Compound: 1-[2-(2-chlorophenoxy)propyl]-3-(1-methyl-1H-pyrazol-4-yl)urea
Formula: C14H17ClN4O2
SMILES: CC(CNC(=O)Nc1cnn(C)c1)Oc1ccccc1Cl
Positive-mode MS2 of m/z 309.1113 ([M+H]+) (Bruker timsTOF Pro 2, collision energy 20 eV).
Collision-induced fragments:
{309.1117, 1.000} "C14H18ClN4O2+", {181.1090, 0.533} "C8H13N4O+", {124.0511, 0.451} "C5H6N3O+", {186.0687, 0.202} "C9H13ClNO+", {98.0719, 0.044} "C4H8N3+"
CCS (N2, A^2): 173.4
